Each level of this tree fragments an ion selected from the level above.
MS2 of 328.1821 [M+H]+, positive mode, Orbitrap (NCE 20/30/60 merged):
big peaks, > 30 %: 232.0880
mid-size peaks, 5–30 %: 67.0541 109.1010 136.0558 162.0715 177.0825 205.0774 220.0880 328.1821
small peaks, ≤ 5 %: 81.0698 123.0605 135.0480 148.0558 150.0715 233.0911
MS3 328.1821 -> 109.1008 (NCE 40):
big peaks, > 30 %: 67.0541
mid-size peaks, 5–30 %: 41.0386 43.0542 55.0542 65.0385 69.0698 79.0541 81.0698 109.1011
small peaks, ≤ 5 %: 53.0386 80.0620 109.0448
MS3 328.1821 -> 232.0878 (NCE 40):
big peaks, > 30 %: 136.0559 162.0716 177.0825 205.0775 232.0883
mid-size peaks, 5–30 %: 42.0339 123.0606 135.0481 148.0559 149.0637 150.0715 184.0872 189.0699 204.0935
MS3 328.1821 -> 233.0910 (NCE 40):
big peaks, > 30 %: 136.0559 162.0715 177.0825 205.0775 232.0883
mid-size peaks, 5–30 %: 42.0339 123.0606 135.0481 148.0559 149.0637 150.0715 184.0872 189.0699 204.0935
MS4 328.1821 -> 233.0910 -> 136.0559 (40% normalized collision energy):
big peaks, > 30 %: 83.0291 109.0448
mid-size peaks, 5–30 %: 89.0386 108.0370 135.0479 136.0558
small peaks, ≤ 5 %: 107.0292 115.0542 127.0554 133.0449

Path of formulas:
C19H23FN3O+ -(C11H10FN3O)-> C8H13+
C19H23FN3O+ -(C7H12)-> C12H11FN3O+
formula	C19H22FN3O
smiles	c1(F)cc(-n2ccnc(NCCC3=CCCCC3)c2=O)ccc1C
